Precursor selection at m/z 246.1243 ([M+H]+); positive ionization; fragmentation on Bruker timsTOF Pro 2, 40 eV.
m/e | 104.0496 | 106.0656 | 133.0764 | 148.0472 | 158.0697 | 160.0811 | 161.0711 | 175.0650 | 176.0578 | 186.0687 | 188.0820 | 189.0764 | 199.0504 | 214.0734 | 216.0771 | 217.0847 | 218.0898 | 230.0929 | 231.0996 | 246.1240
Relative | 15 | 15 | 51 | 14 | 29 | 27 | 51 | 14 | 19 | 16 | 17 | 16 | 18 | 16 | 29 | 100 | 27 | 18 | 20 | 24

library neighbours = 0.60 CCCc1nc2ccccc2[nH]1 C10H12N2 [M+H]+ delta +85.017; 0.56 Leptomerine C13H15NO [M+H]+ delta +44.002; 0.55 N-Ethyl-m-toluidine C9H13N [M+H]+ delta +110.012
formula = C13H15N3O2
precursor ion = C13H16N3O2+
fragments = 231.0996 C12H13N3O2+; 230.0929 C12H12N3O2+; 217.0847 C11H11N3O2+; 216.0771 C11H10N3O2+; 158.0697 C9H8N3+
neutral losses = CH3 (a methyl radical) to 231.0996
smiles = CCc1[nH]n(C)c(=N)c1-c1ccc2c(c1)OCO2
